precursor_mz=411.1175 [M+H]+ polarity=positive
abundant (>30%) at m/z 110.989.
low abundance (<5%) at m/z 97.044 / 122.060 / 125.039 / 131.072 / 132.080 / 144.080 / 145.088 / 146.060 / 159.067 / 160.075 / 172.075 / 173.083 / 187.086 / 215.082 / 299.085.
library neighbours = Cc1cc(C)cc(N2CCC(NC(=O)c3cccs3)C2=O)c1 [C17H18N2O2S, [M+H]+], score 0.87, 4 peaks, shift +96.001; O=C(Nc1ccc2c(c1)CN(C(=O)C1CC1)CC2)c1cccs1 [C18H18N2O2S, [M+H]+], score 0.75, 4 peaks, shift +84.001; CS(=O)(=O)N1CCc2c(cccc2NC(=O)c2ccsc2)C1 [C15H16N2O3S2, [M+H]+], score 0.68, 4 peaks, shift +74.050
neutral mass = 410.1100
formula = C22H19FN2O3S
precursor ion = C22H20FN2O3S+
fragments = 110.989 C5H3OS+
smiles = O=C(COc1ccccc1F)Nc1ccc2c(c1)CN(C(=O)c1cccs1)CC2
instrument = Orbitrap ID-X
collision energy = 60% (normalized)
